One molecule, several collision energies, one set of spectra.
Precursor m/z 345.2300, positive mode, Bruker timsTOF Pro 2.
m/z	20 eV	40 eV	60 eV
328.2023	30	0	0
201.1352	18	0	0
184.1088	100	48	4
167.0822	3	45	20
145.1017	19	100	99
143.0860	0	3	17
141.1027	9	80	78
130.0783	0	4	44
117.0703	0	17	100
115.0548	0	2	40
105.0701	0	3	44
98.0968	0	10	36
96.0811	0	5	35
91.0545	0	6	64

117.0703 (C9H9+) becomes the base peak at high energy, while 184.1088 (C8H14N3O2+) holds that role at low energy.
{"adduct": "[M+H]+", "formula": "C19H28N4O2", "name": "3-[(carbamoylamino)methyl]-N-{6,7,8,9-tetrahydro-5H-benzo[7]annulen-5-yl}piperidine-1-carboxamide", "smiles": "N1(C(=O)NC2CCCCc3ccccc32)CCCC(CNC(N)=O)C1"}
